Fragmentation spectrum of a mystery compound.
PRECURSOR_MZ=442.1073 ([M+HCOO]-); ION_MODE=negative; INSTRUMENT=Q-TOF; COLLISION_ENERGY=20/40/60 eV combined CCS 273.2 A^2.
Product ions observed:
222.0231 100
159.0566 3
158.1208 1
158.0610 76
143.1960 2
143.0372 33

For [M+HCOO]- the neutral molecule weighs 442.1073 - 44.9982 = 397.1091.
Elemental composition C20H19N3O4S (-1.3 ppm, RDBE 13), picked from 164 formulas within 10 ppm.
Key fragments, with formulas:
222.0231 C10H8NO3S-, loss of C11H12N2O3
159.0566 C9H7N2O-, loss of C12H13NO5S
158.0610 C10H8NO-, loss of C11H12N2O5S
Substructure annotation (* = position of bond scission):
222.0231 *S(=O)(=O)c1ccc(OC)c2ncccc12
158.0610 *c1ccc(OC)c2ncccc12
The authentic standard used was 4-[(8-methoxyquinolin-5-yl)sulfonyl]-3-phenylpiperazin-2-one, C20H19N3O4S, SMILES COc1ccc(S(=O)(=O)N2CCNC(=O)C2c2ccccc2)c2cccnc12.
